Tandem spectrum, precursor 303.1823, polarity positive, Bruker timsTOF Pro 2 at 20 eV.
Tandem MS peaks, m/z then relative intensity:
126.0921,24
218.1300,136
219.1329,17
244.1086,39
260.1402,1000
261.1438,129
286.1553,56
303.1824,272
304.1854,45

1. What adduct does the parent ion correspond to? [M+H]+
2. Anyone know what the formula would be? C16H22N4O2
3. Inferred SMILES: CC(N)CC(=O)N1CCC(n2c(=O)[nH]c3ccccc32)CC1
